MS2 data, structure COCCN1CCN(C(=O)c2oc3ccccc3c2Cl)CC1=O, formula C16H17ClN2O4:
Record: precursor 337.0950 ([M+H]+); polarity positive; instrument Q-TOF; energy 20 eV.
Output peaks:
125.071 <5.5>; 178.990 <8.1>; 269.092 <4.6>; 280.073 <2.6>; 305.069 <100.0>; 337.095 <13.9>
